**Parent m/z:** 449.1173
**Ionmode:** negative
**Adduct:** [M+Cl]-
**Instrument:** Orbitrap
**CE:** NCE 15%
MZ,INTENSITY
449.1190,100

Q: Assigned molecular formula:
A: C20H28Cl2N2O3
Q: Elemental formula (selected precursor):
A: C20H28Cl3N2O3-
